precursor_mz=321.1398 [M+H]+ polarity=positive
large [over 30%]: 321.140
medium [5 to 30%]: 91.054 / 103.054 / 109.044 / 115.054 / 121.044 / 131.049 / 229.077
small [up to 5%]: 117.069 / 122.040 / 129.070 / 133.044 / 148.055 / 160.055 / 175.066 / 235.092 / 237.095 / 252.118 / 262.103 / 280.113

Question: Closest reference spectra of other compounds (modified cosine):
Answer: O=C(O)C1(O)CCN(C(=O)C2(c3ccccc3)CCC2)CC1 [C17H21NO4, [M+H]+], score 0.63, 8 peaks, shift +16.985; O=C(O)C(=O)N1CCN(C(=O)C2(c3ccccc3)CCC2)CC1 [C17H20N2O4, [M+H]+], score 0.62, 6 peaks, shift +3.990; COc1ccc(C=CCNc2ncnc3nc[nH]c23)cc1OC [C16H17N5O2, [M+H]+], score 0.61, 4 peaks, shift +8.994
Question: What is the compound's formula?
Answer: C20H17FN2O
Question: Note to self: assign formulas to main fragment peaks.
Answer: 229.077 C13H10FN2O+, 121.044 C8H6F+, 115.054 C9H7+, 103.054 C8H7+, 91.054 C7H7+
Question: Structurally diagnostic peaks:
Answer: 109.044 = fluorobenzyl; 91.054 = benzyl/tropylium
Question: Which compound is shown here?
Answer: 5-(4-fluorophenyl)-3-methyl-7-phenyl-7,8-dihydro-6H-isoxazolo[4,5-b]azepine
Question: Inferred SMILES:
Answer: Cc1noc2c1N=C(c1ccc(F)cc1)CC(c1ccccc1)C2
Question: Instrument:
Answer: Orbitrap ID-X
Question: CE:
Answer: merged NCE 20/45/60
